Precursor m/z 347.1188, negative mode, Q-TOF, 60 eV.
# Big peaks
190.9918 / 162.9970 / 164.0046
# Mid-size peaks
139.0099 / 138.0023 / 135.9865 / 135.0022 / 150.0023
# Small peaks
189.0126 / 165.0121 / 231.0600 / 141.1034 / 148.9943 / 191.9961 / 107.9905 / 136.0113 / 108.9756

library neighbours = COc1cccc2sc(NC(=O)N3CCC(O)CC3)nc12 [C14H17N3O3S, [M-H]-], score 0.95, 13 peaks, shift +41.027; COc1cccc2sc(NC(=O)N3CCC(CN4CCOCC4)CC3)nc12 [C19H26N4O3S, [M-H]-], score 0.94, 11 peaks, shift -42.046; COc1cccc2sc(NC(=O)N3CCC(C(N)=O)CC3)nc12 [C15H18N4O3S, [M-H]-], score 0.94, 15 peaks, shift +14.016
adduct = [M-H]-
neutral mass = 348.1256
candidate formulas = C16H20N4O3S (+1.3 ppm), C13H27ClFO5P (-2.3 ppm), C10H25ClN4O5S (+7.6 ppm), C13H24N4O3S2 (-8.3 ppm); 86 CHNOPSFCl formulas within 10 ppm
formula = C16H20N4O3S
smiles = COc1cccc2sc(NC(=O)N3CCC(CC(N)=O)CC3)nc12
name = 4-(carbamoylmethyl)-N-(4-methoxy-1,3-benzothiazol-2-yl)piperidine-1-carboxamide
